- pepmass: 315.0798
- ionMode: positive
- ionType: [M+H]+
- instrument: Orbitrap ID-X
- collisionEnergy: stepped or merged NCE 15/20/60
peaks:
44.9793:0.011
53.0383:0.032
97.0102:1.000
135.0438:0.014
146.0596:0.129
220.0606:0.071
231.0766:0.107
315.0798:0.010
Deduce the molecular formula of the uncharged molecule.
C16H14N2O3S
Please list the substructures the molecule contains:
amide; methoxy; benzene ring; thiophene
2D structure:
COc1ccc(-c2cnc(C(=O)NCc3cccs3)o2)cc1
